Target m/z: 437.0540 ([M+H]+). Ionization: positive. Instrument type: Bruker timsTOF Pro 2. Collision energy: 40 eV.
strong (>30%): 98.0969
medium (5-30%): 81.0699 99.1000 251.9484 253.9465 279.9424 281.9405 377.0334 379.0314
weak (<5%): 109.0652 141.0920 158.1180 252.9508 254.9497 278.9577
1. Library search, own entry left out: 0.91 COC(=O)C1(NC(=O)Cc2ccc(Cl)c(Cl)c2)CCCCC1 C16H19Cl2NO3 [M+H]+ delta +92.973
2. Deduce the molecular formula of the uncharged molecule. C19H21BrN2O3S
3. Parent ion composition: C19H22BrN2O3S+
4. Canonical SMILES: COC(=O)C1(NC(=O)Cc2csc(-c3cccc(Br)c3)n2)CCCCC1
